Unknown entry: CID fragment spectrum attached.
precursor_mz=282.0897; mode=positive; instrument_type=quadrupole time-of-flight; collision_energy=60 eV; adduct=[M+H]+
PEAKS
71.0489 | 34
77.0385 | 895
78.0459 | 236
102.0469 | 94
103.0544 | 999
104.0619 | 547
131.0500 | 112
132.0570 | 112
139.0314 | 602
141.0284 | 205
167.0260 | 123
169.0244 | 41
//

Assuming [M+H]+, subtracting the adduct gives 282.0897 - 1.0073 = 281.0824 Da for the neutral.
With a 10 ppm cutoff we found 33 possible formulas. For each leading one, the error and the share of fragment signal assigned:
C14H16ClNO3 +2.0 ppm, 94%
C13H16NO4P +2.6 ppm, 94%
C12H12FN3O4 +4.4 ppm, 95%
C10H9F2N7O -4.4 ppm, 91%
C7H10F3N7O2 -8.5 ppm, 96%
Same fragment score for C14H16ClNO3 and C7H10F3N7O2; reported formula C14H16ClNO3 (error +2.0 ppm, RDBE 7).
Diagnostic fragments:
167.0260 C9H8ClO+, loss of C5H9NO2
139.0314 C8H8Cl+, loss of C6H9NO3
104.0619 C8H8+, loss of C6H9ClNO3
103.0544 C8H7+, loss of C6H10ClNO3
77.0385 C6H5+, loss of C8H12ClNO3; phenyl
Match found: C14H16ClNO3 / O=C(NCc1cc(Cl)cc2c1OCC2)C1CCCO1
